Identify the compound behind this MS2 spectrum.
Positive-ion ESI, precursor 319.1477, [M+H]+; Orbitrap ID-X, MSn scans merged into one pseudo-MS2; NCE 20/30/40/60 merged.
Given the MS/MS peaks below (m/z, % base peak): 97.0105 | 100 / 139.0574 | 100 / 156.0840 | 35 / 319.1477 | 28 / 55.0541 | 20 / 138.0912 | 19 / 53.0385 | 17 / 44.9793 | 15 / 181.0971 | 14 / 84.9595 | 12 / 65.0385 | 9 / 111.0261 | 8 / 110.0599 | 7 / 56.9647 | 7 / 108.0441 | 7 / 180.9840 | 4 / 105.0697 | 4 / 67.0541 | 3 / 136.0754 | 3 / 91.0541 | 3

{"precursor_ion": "C17H23N2O2S+", "formula": "C17H22N2O2S", "rdbe": "8", "smiles": "CCOc1ccc(NC(=O)NCC(C)(C)c2ccsc2)cc1"}
